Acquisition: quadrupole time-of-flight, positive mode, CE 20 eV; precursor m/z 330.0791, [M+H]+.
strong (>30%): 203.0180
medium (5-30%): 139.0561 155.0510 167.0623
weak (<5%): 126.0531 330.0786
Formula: C12H15F4NO3S
Smiles: COc1ccc(S(=O)(=O)N(C)CCC(F)(F)F)c(C)c1F
